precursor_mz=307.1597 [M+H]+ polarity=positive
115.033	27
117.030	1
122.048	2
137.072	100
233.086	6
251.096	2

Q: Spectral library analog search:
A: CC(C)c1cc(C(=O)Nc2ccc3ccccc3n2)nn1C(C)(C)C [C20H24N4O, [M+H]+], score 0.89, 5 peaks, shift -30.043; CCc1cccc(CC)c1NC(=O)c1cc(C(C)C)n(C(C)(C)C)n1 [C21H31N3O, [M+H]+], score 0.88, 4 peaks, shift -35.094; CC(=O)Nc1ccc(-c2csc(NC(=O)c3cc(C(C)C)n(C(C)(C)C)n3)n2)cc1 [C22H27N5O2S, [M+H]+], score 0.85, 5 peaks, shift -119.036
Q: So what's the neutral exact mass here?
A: 306.1514
Q: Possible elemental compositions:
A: C15H28ClO2P (+2.9 ppm), C15H22N4OS (+3.2 ppm), C9H22ClF3N6 (-7.3 ppm); 26 CHNOPSFCl formulas within 10 ppm
Q: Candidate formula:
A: C15H22N4OS
Q: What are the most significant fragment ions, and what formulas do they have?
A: 233.086 C11H13N4S+, 137.072 C7H9N2O+, 115.033 C4H7N2S+
Q: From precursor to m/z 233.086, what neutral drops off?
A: C4H10O
Q: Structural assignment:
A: Cc1csc(NC(=O)c2cc(C(C)C)n(C(C)(C)C)n2)n1
Q: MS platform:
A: Bruker timsTOF Pro 2
Q: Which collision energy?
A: 40 eV
Q: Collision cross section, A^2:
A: 178.2
